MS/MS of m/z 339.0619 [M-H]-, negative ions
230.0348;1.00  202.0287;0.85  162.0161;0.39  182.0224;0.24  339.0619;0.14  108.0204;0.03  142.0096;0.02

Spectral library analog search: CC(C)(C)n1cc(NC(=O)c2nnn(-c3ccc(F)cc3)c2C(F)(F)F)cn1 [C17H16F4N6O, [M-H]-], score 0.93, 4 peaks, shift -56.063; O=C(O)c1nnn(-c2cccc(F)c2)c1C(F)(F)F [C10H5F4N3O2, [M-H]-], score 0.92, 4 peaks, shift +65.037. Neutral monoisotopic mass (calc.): 340.0696. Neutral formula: C13H8F4N6O. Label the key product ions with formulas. 230.0348 C9H4F4N3-; 108.0204 C4H2N3O-. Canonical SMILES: O=C(Nc1cn[nH]c1)c1nnn(-c2cccc(F)c2)c1C(F)(F)F. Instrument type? Bruker timsTOF Pro 2. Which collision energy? 20 eV. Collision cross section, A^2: 167.8.
